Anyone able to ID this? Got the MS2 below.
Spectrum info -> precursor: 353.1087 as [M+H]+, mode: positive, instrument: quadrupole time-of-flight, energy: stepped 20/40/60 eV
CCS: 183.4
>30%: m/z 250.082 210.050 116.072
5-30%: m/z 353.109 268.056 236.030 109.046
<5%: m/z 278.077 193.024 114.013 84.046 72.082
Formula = C15H17FN4O3S
Smiles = COC(=O)NC(C)(C)C(=O)Nc1nnc(Cc2cccc(F)c2)s1
